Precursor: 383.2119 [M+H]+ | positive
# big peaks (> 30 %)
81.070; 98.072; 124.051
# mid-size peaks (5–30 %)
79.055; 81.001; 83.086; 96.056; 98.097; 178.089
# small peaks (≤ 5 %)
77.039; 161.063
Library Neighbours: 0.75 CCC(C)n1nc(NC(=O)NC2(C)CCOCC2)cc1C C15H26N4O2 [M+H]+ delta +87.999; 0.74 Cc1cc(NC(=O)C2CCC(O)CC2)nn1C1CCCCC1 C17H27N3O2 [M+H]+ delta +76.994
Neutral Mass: 382.2039
Formula: C18H30N4O3S
Fragments: 124.051 C5H6N3O+; 98.072 C4H8N3+; 81.070 C6H9+; 81.001 CH5O2S+; 79.055 C6H7+
Smiles: Cc1cc(NC(=O)NC2CCCCC2S(C)(=O)=O)nn1C1CCCCC1
Instrument: Bruker timsTOF Pro 2
Collision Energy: 60 eV
Ccs: 196.8
